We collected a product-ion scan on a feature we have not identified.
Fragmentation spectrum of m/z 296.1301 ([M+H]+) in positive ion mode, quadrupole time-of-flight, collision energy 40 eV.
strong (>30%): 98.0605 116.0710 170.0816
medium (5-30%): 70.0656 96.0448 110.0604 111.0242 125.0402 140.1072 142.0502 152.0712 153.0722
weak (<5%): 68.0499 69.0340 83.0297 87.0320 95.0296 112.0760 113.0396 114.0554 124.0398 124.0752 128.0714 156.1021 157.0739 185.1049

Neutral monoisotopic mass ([M+H]+): 296.1301 - 1.0073 = 295.1228 Da
Candidates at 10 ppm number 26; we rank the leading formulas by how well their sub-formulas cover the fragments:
C15H18FNO4 +2.8 ppm, 100%
C8H15F2N7O3 +8.1 ppm, 100%
C10H16F3N5O2 -9.4 ppm, 100%
Equal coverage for C15H18FNO4 and C8H15F2N7O3 in the MS/MS; the formula we report is C15H18FNO4 (+2.8 ppm, RDBE 7).
Reading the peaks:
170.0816 C8H12NO3+, loss of C7H7FO
125.0402 C7H6FO+, loss of C8H13NO3
116.0710 C5H10NO2+, loss of C10H9FO2
98.0605 C5H8NO+, loss of C10H11FO3
70.0656 C4H8N+, loss of C11H11FO4; pyrrolinium (proline/pyrrolidine immonium)
Annotation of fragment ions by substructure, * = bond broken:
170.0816 *CC(*)C(=O)N1CCC(C(=O)O)C1
125.0402 *C(*)Oc1ccccc1F
116.0710 *N1CCC(C(=O)O)C1
70.0656 *C1CCN(*)C1
Final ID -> c1ccc(F)c(OC(CC)C(=O)N2CCC(C(=O)O)C2)c1 | C15H18FNO4
